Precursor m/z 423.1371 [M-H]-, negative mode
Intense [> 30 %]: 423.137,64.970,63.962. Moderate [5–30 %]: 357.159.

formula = C23H24N2O4S
precursor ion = C23H23N2O4S-
fragments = 64.970 HO2S-; 63.962 O2S-
smiles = CCOc1ccc2ccccc2c1C(=O)Nc1ccc(N2CCCCS2(=O)=O)cc1
instrument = Orbitrap ID-X
collision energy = 20% (normalized)
